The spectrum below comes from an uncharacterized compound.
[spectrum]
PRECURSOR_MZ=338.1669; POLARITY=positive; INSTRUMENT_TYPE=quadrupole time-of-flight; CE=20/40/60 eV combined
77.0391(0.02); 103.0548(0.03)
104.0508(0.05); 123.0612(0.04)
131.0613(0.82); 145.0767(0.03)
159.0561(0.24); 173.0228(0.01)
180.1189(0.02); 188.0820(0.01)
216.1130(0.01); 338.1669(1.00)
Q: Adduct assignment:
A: [M+H]+
Q: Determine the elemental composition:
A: C20H20FN3O
Q: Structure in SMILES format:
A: O=C(Cc1c[nH]c2ncccc12)N(CCc1cccc(F)c1)C1CC1
